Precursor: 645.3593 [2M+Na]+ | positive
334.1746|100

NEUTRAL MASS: 311.1845
FORMULA: C15H25N3O4
PRECURSOR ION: C30H50N6NaO8+
FRAGMENTS: 334.1746 C15H25N3NaO4+
INSTRUMENT: Bruker timsTOF Pro 2
COLLISION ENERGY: 20 eV
CCS: 246.0
